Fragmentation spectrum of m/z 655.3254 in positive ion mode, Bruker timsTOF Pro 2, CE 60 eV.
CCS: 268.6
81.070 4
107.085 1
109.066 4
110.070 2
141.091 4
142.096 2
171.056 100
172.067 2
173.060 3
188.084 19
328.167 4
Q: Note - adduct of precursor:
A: [2M+H]+
Q: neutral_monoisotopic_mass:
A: 327.1583
Q: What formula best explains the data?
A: C18H21N3O3
Q: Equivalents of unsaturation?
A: 10
Q: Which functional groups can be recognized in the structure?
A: ester; amide; methoxy; benzene ring; imidazole
Q: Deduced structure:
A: O(C)C(=O)C1CCC(NC(=O)c2cn(-c3ccccc3)cn2)CC1
